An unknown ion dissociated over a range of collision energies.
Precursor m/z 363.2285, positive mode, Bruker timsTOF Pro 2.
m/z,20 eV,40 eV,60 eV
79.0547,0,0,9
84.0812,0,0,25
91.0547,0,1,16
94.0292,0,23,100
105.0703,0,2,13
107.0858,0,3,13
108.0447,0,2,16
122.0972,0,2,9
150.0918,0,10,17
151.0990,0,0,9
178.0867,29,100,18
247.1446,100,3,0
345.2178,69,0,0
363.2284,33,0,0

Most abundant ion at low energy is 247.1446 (C14H19N2O2+); at high energy it is 94.0292 (C5H4NO+).
1. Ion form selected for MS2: [M+H]+
2. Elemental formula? C20H30N2O4
3. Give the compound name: 4-[2-(4-hydroxy-4-methyloxan-3-yl)pyrrolidine-1-carbonyl]-6-(2-methylpropyl)pyridin-2-ol
4. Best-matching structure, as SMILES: CC(C)Cc1cc(C(=O)N2CCCC2C2COCCC2(C)O)cc(O)n1
